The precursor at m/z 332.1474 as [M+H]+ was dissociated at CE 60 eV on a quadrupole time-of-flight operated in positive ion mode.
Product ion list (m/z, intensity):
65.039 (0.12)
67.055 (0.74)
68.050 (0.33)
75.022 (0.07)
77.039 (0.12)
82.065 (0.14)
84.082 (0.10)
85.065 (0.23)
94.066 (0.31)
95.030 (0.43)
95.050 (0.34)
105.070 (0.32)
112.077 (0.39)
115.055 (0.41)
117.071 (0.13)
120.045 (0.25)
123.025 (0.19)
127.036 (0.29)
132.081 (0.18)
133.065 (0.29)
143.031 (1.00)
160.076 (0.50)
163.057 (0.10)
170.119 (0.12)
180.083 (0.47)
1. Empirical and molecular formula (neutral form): C16H20F3NO3
2. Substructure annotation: amide; benzene ring; trifluoromethyl
3. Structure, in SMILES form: CC(COc1ccccc1C(F)(F)F)NC(=O)C1CCOCC1
